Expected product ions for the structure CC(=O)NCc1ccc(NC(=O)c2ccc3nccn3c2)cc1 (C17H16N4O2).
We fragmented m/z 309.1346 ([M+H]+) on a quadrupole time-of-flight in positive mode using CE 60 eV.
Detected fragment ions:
Abundant (above 30% of base peak): 117.045 [C7H5N2+] 145.040 [C8H5N2O+] 118.053 [C7H6N2+]. Less abundant (5-30%): 90.034 [C6H4N+]. Low abundance (below 5%): 78.034 106.066 [C7H8N+] 92.037.
CCS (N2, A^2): 170.1
